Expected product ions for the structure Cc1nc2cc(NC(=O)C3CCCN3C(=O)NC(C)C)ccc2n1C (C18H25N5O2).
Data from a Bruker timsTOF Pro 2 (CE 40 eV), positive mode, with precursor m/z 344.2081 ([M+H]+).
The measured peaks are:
mz,intensity,formula
259.156,23,C14H19N4O+
190.098,10,C10H12N3O+
188.083,9,C10H10N3O+
162.103,100,C9H12N3+
147.080,4,
70.065,28,C4H8N+
Collision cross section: 194.0
